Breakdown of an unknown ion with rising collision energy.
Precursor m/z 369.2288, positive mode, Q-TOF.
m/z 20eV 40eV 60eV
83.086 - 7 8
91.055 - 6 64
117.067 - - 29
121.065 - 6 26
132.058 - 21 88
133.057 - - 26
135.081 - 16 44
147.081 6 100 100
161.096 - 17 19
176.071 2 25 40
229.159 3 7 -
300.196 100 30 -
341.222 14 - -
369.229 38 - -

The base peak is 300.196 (C19H26NO2+) when the collision energy is low and 147.081 (C10H11O+) when it is high.
ADDUCT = [M+H]+
FRAGMENTS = 300.196 C19H26NO2+, 176.071 C10H10NO2+, 161.096 C11H13O+, 147.081 C10H11O+, 135.081 C9H11O+, 121.065 C8H9O+, 91.055 C7H7+
FORMULA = C21H28N4O2
SMILES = C1CCCC(C2Cc3ccc(OC)cc3CN2C(=O)CCn2ccnn2)C1
